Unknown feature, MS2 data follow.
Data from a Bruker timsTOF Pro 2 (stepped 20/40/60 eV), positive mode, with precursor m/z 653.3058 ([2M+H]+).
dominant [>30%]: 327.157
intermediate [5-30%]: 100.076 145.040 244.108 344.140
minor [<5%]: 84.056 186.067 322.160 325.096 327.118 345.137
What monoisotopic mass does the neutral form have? 326.1491. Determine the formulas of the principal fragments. 327.157 C16H19N6O2+, 244.108 C13H14N3O2+, 145.040 C8H5N2O+. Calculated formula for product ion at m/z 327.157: C16H19N6O2+. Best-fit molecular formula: C16H18N6O2. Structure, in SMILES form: COC1CC(c2nncn2C)N(C(=O)c2n[nH]c3ccccc23)C1.
